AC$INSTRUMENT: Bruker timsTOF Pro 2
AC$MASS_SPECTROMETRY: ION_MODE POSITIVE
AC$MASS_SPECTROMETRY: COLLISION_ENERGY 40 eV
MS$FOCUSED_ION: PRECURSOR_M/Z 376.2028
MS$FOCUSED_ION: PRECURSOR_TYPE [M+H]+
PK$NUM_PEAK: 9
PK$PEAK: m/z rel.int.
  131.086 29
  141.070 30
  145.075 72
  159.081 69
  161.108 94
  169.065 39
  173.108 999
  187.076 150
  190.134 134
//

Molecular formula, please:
C23H25N3O2
Structure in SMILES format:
CCn1c(CCNC(=O)C2CC23CCOc2ccccc23)nc2ccccc21
